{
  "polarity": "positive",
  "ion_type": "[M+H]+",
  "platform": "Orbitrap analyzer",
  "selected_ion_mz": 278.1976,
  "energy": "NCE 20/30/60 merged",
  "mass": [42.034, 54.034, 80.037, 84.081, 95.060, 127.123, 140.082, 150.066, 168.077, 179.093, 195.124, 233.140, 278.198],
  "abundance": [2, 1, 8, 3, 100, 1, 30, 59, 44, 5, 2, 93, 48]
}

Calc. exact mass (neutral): 277.1903
Precursor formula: C14H24N5O+
Major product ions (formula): 233.140 C12H17N4O+; 150.066 C7H8N3O+; 95.060 C5H7N2+
m/z 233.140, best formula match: C12H17N4O+
Losses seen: C2H7N (dimethylamine or ethylamine) to 233.140
Characteristic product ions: 84.081 = tetrahydropyridinium (piperidine type)
What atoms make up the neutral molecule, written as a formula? C14H23N5O
What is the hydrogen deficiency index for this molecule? 6
Which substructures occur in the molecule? amide; tertiary amine; aniline nitrogen; piperidine
Write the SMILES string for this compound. CN(C)c1cnc(C(=O)N2CCCC(N(C)C)C2)cn1
